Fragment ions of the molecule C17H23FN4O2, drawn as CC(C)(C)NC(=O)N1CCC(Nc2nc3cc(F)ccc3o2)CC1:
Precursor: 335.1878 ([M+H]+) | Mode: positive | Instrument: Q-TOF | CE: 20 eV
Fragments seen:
+++ [>30%]:
236.120 [C12H15FN3O+] 262.100 [C13H13FN3O2+] 279.126 [C13H16FN4O2+] 335.189 [C17H24FN4O2+]
++ [5-30%]:
84.082 [C5H10N+] 153.047 [C7H6FN2O+]
CCS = 179.3
